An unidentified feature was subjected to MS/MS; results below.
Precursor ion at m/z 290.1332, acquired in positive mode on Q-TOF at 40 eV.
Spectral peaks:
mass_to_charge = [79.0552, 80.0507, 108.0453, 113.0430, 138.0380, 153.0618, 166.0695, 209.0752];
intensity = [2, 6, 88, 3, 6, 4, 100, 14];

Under [M+H]+, neutral M equals 290.1332 - 1.0073 = 289.1259 Da.
Candidates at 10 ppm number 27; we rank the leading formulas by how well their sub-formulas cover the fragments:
C12H20FN3O2S -0.4 ppm, 100%
C13H24NO2PS -2.1 ppm, 100%
C15H19N3OS +3.6 ppm, 100%
C12H17F2N3O3 +7.4 ppm, 94%
C12H23N3OS2 -8.1 ppm, 94%
Parsimony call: C15H19N3OS (+3.6 ppm, RDBE 8) beats C12H20FN3O2S, which covers the fragments equally but needs more heteroatom kinds.
Given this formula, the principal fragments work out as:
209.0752 C10H13N2OS+, loss of C5H7N
166.0695 C9H12NS+, loss of C6H8N2O
138.0380 C7H8NS+, loss of C8H12N2O
108.0453 C6H6NO+, loss of C9H14N2S
80.0507 C5H6N+, loss of C10H14N2OS
Annotation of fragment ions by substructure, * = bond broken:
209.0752 *C(=O)NCCc1nc2c(s1)CCCC2
166.0695 *CCc1nc2c(s1)CCCC2
138.0380 *c1nc2c(s1)CCCC2
108.0453 *C(=O)c1cccn1C
Note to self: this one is Cn1cccc1C(=O)NCCc1nc2c(s1)CCCC2, C15H19N3OS.
